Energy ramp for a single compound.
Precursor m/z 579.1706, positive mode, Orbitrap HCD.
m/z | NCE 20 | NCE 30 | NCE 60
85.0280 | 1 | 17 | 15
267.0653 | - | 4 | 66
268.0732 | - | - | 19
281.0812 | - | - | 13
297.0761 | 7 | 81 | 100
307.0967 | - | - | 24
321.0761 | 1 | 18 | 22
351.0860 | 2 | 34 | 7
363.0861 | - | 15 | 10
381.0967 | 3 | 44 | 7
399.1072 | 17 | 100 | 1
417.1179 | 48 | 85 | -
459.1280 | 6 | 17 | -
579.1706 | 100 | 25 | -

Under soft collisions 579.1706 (C27H31O14+) leads; under hard collisions 297.0761 (C17H13O5+) leads.
Q: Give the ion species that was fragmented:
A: [M+H]+
Q: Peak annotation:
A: 459.1280 C23H23O10+, 417.1179 C21H21O9+, 399.1072 C21H19O8+, 381.0967 C21H17O7+, 363.0861 C21H15O6+, 351.0860 C20H15O6+, 321.0761 C19H13O5+, 297.0761 C17H13O5+
Q: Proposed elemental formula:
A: C27H30O14
Q: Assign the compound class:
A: Isoflavonoids
Q: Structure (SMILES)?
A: c1cc(O)c(C2OC(CO)C(O)C(O)C2O)c2occ(-c3ccc(OC4OC(CO)C(O)C(O)C4O)cc3)c(=O)c12
